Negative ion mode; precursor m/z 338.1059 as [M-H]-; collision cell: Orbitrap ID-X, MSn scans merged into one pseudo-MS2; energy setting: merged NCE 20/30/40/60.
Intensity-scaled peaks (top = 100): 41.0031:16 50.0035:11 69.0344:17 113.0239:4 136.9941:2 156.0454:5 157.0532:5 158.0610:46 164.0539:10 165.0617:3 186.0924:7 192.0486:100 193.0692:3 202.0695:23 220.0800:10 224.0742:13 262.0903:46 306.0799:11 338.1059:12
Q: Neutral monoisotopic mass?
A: 339.1140
Q: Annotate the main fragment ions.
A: 262.0903 C14H16NO2S-, 202.0695 C12H12NS-, 192.0486 C10H10NOS-, 69.0344 C4H5O-, 41.0031 C2HO-
Q: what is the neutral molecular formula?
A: C16H21NO5S
Q: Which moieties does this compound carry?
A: carboxylic acid, ester, amide, methoxy, thiophene
Q: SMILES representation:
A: COC(=O)c1c(NC(=O)CCCC(=O)O)sc2c1CCCCC2
